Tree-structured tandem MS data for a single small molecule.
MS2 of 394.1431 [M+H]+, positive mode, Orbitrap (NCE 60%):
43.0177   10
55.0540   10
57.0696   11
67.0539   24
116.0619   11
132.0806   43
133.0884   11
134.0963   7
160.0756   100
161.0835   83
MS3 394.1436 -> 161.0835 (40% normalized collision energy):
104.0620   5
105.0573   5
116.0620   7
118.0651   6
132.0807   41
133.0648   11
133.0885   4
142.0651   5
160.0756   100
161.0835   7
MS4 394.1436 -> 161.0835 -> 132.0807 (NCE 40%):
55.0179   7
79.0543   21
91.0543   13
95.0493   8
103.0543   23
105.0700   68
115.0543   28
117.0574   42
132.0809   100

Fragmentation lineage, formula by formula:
C18H24N3O5S+ -(C8H13N2O4S)-> C10H11NO+ -(CHO)-> C9H10N+
1. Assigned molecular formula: C18H23N3O5S
2. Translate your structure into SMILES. CN(c1cccc(CCC(=O)O)c1)S(=O)(=O)c1cnn(C2CCOCC2)c1
